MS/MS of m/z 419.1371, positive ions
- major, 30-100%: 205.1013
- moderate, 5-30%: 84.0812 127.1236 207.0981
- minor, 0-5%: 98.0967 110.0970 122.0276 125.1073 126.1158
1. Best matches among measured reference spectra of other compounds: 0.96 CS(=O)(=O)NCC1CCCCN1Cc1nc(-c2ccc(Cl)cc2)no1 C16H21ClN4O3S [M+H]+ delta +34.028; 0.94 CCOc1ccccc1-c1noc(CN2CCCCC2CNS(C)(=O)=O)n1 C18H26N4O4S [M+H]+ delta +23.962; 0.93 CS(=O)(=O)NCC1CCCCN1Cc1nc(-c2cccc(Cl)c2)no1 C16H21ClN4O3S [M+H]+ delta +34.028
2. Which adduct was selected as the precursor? [M+H]+
3. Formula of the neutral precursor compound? C17H21F3N4O3S
4. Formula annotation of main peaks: 127.1236 C7H15N2+; 122.0276 C3H8NO2S+; 98.0967 C6H12N+; 84.0812 C5H10N+
5. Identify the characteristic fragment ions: 84.0812 = tetrahydropyridinium (piperidine type)
6. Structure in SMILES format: CS(=O)(=O)NCC1CCCCN1Cc1nc(-c2cccc(C(F)(F)F)c2)no1
7. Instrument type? Bruker timsTOF Pro 2
8. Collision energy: 40 eV
9. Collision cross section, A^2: 194.8
